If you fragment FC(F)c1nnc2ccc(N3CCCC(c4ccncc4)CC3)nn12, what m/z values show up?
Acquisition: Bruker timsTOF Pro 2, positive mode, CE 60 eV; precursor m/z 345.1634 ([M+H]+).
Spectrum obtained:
over 30%: 130.066 [C9H8N+], 117.059, 118.064 [C8H8N+], 132.082 [C9H10N+], 123.036, 146.098 [C10H12N+], 120.081 [C8H10N+], 106.065 [C7H8N+], 80.050 [C5H6N+]
5 to 30%: 131.074, 91.054 [C7H7+], 119.073, 151.041 [C6H4FN4+], 104.050 [C7H6N+], 178.054 [C7H5FN5+], 103.031
